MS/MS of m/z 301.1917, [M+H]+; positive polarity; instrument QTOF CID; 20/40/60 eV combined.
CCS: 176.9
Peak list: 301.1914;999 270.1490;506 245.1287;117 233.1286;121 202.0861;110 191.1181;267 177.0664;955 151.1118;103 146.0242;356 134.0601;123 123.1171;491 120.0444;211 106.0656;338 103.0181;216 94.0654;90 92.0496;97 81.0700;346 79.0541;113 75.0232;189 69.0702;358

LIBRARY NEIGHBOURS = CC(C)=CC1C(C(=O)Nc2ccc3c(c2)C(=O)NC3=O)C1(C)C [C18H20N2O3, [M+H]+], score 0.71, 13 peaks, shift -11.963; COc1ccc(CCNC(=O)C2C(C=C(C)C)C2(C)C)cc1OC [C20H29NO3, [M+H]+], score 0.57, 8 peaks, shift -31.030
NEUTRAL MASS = 300.1838
FORMULA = C18H24N2O2
FRAGMENTS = 270.1490 C17H20NO2+, 191.1181 C11H15N2O+, 177.0664 C9H9N2O2+, 146.0242 C8H4NO2+, 123.1171 C9H15+, 106.0656 C7H8N+, 81.0700 C6H9+, 69.0702 C5H9+
DIAGNOSTIC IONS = 69.0702 = prenyl cation
SMILES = CNC(=O)c1cccc(NC(=O)C2C(C=C(C)C)C2(C)C)c1
NAME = 3-[2,2-dimethyl-3-(2-methylprop-1-en-1-yl)cyclopropaneamido]-N-methylbenzamide
